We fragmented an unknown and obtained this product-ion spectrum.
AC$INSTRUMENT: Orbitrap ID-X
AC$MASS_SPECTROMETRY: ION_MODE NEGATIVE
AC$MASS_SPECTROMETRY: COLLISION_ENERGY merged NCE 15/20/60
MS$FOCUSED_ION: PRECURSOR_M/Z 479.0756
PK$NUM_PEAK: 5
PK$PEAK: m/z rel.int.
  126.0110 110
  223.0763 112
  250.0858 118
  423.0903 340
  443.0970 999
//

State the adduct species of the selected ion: [M+Cl]-
What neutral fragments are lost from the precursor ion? ClH (hydrogen chloride) to 443.0970
Neutral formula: C23H19ClF2N2O3
Any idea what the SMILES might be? O=C(Nc1ccc(Cl)cc1)C1CN(C(=O)c2cccc(-c3ccco3)c2)CC(F)(F)C1
